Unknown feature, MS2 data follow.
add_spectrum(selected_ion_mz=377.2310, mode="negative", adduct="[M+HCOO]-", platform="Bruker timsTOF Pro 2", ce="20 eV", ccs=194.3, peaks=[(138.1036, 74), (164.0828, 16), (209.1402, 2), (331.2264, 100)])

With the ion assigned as [M+HCOO]-, the free molecule has mass 377.2310 - 44.9982 = 332.2328.
formula_candidates=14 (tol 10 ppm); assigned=C17H28N6O; error=+1.0 ppm; rdbe=7
Peak-by-peak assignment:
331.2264 C17H27N6O-, loss of formic acid from the adduct (CH2O2)
164.0828 C8H10N3O-, loss of C10H19N3O2
138.1036 C7H12N3-, loss of C11H17N3O3
Formula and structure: C17H28N6O; CCc1nn(C)c(CC)c1CNC(=O)NC(C)Cc1cc(C)[nH]n1
